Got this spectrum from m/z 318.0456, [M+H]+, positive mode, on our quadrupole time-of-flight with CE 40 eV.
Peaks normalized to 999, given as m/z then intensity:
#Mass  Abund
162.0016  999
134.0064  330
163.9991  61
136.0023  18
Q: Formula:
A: C15H12ClN3OS
Q: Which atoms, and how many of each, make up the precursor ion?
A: C15H13ClN3OS+
Q: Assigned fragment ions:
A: 162.0016 C8H4NOS+, 134.0064 C7H4NS+
Q: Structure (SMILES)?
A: CN(Cc1cc(Cl)ccn1)C(=O)c1ccc2ncsc2c1
